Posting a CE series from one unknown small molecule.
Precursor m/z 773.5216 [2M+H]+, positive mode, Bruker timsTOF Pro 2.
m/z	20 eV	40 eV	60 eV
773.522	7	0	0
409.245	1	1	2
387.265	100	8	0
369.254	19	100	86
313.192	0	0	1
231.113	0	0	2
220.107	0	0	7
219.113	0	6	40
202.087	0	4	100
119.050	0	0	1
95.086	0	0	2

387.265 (C23H35N2O3+) rules the low-energy spectrum, and 202.087 (C12H12NO2+) rules the high-energy one.
1. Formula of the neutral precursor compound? C23H34N2O3
2. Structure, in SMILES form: C1(O)(CNC(=O)c2cccc(CN3CCCC3=O)c2)CCC(C(C)(C)C)CC1
